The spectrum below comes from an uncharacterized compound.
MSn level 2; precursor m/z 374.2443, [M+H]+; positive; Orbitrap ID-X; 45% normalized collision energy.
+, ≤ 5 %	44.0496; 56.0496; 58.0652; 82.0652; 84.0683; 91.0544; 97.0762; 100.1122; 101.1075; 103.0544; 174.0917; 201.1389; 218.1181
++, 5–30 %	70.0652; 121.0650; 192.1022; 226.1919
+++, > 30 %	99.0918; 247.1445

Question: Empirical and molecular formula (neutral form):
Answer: C21H31N3O3
Question: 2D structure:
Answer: O=C(CN1CCN(C(=O)C(O)Cc2ccccc2)CC1)N1CCCCCC1
